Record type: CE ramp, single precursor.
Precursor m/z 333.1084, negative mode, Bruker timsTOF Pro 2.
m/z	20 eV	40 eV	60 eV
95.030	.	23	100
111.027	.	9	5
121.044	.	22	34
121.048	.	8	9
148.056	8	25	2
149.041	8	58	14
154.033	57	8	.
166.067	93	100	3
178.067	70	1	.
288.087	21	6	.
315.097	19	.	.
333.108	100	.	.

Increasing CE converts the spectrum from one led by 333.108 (C17H18FN2O2S-) to one led by 95.030 (C6H4F-).
State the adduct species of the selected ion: [M-H]-. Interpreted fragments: 315.097 C17H16FN2OS-; 288.087 C16H15FNOS-; 178.067 C10H9FNO-; 166.067 C9H9FNO-; 154.033 C7H8NOS-; 149.041 C9H6FO-; 148.056 C9H7FN-; 95.030 C6H4F-. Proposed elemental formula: C17H19FN2O2S. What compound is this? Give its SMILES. Cc1cc(C(=O)NCC(Cc2ccc(F)cc2)C(N)=O)c(C)s1.
